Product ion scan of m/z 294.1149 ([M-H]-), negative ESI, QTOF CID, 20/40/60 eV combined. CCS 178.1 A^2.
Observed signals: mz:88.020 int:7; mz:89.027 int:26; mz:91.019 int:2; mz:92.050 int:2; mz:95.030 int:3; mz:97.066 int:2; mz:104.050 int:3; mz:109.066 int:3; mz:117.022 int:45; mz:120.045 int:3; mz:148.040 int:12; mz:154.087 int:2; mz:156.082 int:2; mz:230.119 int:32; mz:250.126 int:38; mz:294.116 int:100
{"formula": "C15H18FNO4", "smiles": "O=C(O)c1ccc(C(=O)NCC2CCCCC2O)c(F)c1"}
